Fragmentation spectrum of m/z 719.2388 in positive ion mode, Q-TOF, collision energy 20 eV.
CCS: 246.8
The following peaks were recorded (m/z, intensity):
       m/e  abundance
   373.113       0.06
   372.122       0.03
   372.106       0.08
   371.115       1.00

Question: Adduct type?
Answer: [2M+Na]+
Question: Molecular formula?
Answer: C16H20N4O3S
Question: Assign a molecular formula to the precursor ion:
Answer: C32H40N8NaO6S2+
